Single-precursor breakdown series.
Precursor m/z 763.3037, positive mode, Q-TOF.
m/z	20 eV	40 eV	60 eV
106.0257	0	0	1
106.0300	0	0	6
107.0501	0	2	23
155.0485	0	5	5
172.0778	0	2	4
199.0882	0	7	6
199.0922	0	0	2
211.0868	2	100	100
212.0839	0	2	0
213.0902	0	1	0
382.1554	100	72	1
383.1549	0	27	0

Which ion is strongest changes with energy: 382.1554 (C24H20N3O2+) at the low end, 211.0868 (C13H11N2O+) at the high end.
Adduct: [2M+H]+
Fragments: 382.1554 C24H20N3O2+, 211.0868 C13H11N2O+
Formula: C24H19N3O2
Smiles: O=C(Nc1ccc(CNC(=O)c2cccc3ccccc23)cc1)c1ccncc1
